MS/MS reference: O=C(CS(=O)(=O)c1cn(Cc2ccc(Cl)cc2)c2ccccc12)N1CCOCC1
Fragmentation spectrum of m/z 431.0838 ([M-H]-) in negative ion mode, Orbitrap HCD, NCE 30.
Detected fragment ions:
431.0846: 34% = C21H20ClN2O4S-; 344.0137: 100% = C17H11ClNO3S-; 318.0351: 66% = C16H13ClNO2S-; 78.9853: 62% = CH3O2S-
